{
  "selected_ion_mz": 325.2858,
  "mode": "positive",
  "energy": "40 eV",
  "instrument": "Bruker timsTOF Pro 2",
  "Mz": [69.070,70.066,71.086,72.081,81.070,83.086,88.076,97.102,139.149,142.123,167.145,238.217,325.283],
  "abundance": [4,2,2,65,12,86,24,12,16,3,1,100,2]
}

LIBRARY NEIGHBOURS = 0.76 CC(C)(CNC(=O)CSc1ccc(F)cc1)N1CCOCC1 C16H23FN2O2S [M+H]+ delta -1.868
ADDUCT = [M+H]+
NEUTRAL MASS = 324.2777
CANDIDATE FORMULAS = C19H36N2O2 (+2.6 ppm), C12H33FN8O (+7.4 ppm), C24H36 (-9.8 ppm); 4 CHNOPSFCl formulas within 10 ppm
FORMULA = C19H36N2O2
NEUTRAL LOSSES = C4H9NO (morpholine) to 238.217
SMILES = CC(C)(C)C1CCC(C(=O)NCC(C)(C)N2CCOCC2)CC1
